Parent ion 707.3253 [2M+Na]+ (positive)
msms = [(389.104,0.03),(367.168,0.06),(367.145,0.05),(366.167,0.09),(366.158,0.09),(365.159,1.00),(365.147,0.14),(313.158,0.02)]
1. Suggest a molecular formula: C18H22N4O3
2. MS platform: Bruker timsTOF Pro 2
3. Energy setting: 40 eV
4. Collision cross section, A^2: 264.2
